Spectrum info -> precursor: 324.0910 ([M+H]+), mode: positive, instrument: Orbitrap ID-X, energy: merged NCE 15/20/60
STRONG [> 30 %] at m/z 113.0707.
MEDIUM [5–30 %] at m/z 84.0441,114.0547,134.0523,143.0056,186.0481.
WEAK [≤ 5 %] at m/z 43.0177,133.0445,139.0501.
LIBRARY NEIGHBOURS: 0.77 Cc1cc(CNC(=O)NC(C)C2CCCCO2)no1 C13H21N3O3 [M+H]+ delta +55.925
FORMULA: C15H15ClFN3O2
RDBE: 9
GROUPS: urea, benzene ring, aryl fluoride, aryl chloride
SMILES: c1(Cl)ccc(C2CC2NC(=O)NCc2cc(C)on2)cc1F
